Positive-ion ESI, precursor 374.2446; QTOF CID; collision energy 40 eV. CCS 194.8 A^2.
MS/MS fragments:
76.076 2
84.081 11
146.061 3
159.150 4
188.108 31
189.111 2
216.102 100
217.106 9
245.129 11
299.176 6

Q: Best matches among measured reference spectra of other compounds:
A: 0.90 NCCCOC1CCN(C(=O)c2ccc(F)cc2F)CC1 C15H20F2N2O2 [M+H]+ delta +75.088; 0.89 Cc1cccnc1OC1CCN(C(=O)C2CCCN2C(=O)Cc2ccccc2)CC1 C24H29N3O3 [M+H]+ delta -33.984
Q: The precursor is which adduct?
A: [M+H]+
Q: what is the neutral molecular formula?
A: C21H31N3O3
Q: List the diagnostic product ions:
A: 84.081 = tetrahydropyridinium (piperidine type)
Q: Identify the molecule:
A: 3-[4-(3-aminopropoxy)piperidine-1-carbonyl]-1-(3,4-dimethylphenyl)pyrrolidin-2-one
Q: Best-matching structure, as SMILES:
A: Cc1ccc(N2CCC(C(=O)N3CCC(OCCCN)CC3)C2=O)cc1C
